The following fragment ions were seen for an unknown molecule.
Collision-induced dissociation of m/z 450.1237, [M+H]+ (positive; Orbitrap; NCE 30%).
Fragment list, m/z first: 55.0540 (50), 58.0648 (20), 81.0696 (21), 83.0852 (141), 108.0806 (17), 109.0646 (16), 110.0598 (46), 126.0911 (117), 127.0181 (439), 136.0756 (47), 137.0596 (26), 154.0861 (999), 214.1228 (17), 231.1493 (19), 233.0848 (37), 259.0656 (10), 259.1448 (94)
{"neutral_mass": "449.1176", "fragments": "154.0861 C8H12NO2+, 127.0181 C9H3O+, 83.0852 C6H11+", "formula": "C21H24ClN3O4S", "groups": "amide, lactam, aniline nitrogen, sulfonamide, benzene ring, aryl chloride", "smiles": "CCC1CC(C(=O)Nc2ccc(C)c(S(=O)(=O)Nc3ccc(Cl)cc3)c2)CC(=O)N1"}
